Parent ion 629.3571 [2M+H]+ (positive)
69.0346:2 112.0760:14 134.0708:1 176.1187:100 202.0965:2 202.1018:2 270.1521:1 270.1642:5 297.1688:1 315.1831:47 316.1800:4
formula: C17H22N4O2
fragments: 315.1831 C17H23N4O2+, 176.1187 C10H14N3+, 112.0760 C6H10NO+
groups: amide, lactam, benzene ring, imidazole
smiles: CCCn1c(NC(=O)C2CC(C)CC(=O)N2)nc2ccccc21
instrument: Bruker timsTOF Pro 2
collision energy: 60 eV
ccs: 253.3
